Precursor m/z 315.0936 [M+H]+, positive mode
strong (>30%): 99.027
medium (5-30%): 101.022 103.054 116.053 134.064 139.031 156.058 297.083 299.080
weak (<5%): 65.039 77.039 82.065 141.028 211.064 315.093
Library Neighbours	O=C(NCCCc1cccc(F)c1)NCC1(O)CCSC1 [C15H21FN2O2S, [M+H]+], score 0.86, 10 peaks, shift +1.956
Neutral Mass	314.0856
Formula	C14H19ClN2O2S
Diagnostic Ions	77.039 = phenyl
Groups	alcohol, urea, thioether, benzene ring, aryl chloride
Smiles	O=C(NCCc1ccccc1Cl)NCC1(O)CCSC1
Instrument	Bruker timsTOF Pro 2
Collision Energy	20/40/60 eV combined
Ccs	167.3
